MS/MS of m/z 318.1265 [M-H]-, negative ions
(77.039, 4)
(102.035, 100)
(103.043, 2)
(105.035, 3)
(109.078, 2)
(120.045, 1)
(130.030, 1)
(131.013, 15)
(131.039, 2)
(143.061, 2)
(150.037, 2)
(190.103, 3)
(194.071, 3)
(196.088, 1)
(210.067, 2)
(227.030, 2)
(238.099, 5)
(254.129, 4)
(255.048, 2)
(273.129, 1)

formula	C16H18FN3O3
fragments	254.129 C15H16N3O-; 238.099 C14H12N3O-; 131.013 C8H3O2-; 102.035 C7H4N-; 77.039 C6H5-
smiles	CC(C)c1cc(C(=O)Nc2ccc(CC(=O)O)c(F)c2)n(C)n1
instrument	Bruker timsTOF Pro 2
collision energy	60 eV
ccs	182.1
